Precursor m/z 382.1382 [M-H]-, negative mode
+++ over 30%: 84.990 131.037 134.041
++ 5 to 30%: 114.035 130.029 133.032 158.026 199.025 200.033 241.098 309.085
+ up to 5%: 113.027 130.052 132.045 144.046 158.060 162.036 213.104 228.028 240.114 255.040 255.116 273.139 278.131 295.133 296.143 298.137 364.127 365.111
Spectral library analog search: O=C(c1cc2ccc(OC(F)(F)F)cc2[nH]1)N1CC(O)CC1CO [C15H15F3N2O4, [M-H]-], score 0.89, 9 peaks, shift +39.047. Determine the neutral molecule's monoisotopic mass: 383.1457. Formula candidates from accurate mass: C18H20F3N3O3 (-0.5 ppm), C26H19F2N (-8.0 ppm), C17H15F2N9 (+9.5 ppm); 103 CHNOPSFCl formulas within 10 ppm. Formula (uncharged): C18H20F3N3O3. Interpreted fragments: 200.033 C9H5F3NO-; 131.037 C8H5NO-; 84.990 CF3O-. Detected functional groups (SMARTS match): amide, benzene ring, indole, piperidine, trifluoromethyl. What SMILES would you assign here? c1cc2cc(C(=O)N3CCCC(CCC(N)=O)C3)[nH]c2cc1OC(F)(F)F. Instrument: Bruker timsTOF Pro 2. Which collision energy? 60 eV. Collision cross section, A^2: 186.1.
